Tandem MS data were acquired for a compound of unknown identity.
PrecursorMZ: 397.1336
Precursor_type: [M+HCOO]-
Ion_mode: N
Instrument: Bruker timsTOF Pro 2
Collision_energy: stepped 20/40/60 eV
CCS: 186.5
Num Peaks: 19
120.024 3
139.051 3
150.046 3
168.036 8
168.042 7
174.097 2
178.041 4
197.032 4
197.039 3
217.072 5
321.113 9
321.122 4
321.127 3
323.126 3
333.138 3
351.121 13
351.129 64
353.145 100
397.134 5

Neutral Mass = 352.1347
Precursor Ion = C17H19F2N4O5-
Fragments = 353.145 C16H19F2N4O3-; 351.129 C16H17F2N4O3-; 217.072 C10H9N4O2-; 168.036 C7H4F2N3-
Neutral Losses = CH2O2 (formic acid from the adduct) to 351.129
Formula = C16H18F2N4O3
Rdbe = 9
Groups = amide, pyridine, morpholine
Smiles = O=C(c1ccc2nnc(C(F)F)n2c1)N1CCOC2(CCOCC2)C1
